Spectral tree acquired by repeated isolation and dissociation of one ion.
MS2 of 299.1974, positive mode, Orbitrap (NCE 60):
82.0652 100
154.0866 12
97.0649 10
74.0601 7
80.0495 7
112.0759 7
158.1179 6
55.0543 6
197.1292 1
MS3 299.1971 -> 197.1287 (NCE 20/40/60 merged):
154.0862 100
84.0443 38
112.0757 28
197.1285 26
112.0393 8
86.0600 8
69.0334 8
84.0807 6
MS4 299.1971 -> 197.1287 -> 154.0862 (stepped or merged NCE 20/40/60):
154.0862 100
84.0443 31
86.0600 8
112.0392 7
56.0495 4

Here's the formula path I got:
C15H27N2O4+ -(C5H10O2)-> C10H17N2O2+ -(C2H5N)-> C8H12NO2+
{"adduct": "[M+H]+", "formula": "C15H26N2O4", "smiles": "CON1CCC(C(=O)N2CCOC(C3CCCO3)C2)CC1"}
